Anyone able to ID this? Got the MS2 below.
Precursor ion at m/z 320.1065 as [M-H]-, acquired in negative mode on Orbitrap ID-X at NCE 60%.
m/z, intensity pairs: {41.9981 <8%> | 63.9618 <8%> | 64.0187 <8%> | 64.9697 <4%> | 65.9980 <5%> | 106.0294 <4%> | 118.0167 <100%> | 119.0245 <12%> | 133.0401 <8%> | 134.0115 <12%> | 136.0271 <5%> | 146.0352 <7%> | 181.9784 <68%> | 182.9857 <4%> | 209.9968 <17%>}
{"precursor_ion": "C15H18N3O3S-", "formula": "C15H19N3O3S", "rdbe": "8", "smiles": "C1CCC=C(CCNS(=O)(=O)c2cnc3onc(C)c3c2)C1"}
